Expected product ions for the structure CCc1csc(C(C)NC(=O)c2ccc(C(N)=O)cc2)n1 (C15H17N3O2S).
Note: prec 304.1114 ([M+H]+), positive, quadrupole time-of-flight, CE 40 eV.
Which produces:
s (>30%): 140.0533
m (5-30%): 87.0264,103.0182,125.0299,148.0402
w (<5%): 120.0446
Collision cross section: 175.6
